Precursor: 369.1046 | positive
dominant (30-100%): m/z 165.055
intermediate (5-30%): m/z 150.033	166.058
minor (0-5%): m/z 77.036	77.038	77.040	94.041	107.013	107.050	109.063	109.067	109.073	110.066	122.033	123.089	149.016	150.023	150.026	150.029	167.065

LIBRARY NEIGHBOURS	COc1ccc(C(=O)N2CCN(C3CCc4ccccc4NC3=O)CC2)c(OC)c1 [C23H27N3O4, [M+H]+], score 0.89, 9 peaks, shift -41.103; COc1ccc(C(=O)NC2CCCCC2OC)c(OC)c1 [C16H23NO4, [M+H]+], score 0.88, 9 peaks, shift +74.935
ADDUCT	[M+H]+
CANDIDATE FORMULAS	C23H16N2OS (-2.7 ppm), C17H15F3N2O4 (-2.9 ppm), C14H19ClF2N2O5 (+6.2 ppm), C8H20F3N6O3PS (-9.3 ppm); 140 CHNOPSFCl formulas within 10 ppm
FORMULA	C17H15F3N2O4
PRECURSOR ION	C17H16F3N2O4+
SMILES	COc1ccc(OC)c(C(=O)NCC(=O)Nc2ccc(F)c(F)c2F)c1
NAME	2-[(2,5-dimethoxyphenyl)formamido]-N-(2,3,4-trifluorophenyl)acetamide
INSTRUMENT	Bruker timsTOF Pro 2
COLLISION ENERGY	40 eV
CCS	184.2
